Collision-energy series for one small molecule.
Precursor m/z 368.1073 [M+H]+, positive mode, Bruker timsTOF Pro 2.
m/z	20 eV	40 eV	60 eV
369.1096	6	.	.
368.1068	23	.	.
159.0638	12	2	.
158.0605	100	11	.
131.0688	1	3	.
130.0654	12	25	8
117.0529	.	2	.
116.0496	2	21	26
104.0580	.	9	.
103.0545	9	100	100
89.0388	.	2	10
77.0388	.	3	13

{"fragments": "158.0605 C10H8NO+, 130.0654 C9H8N+, 116.0496 C8H6N+, 89.0388 C7H5+, 77.0388 C6H5+", "formula": "C19H17N3O3S", "name": "1-(2-cyanophenyl)-N-methyl-N-[(2-phenyl-1,3-oxazol-4-yl)methyl]methanesulfonamide", "smiles": "CN(Cc1coc(-c2ccccc2)n1)S(=O)(=O)Cc1ccccc1C#N"}
